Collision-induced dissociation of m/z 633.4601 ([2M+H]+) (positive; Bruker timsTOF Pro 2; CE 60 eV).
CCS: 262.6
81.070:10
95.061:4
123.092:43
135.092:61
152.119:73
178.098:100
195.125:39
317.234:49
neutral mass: 316.2263
formula: C18H28N4O
precursor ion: C36H57N8O2+
fragments: 178.098 C9H12N3O+; 152.119 C8H14N3+; 135.092 C8H11N2+
smiles: Cn1cc(C2CCN(C(=O)NCC3(C4CCC4)CCC3)C2)cn1
